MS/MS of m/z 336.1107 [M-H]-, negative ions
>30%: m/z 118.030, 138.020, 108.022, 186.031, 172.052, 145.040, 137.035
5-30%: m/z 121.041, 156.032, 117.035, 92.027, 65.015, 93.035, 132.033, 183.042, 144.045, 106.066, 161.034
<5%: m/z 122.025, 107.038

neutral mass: 337.1175
candidate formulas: C17H15N5O3 (+1.4 ppm), C13H23NO7S (-4.6 ppm), C11H17F2N5O5 (-5.3 ppm), C10H20N5O6P (+8.5 ppm), C12H13F2N9O (-9.3 ppm); 59 CHNOPSFCl formulas within 10 ppm
formula: C17H15N5O3
groups: amide, nitro, benzene ring, pyridine, pyrazole
smiles: Cc1ccc(C(=O)Nc2ccnn2-c2ccc([N+](=O)[O-])cc2)c(C)n1
name: 2,6-dimethyl-N-[1-(4-nitrophenyl)-1H-pyrazol-5-yl]pyridine-3-carboxamide
instrument: Bruker timsTOF Pro 2
collision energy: 60 eV
ccs: 180.5
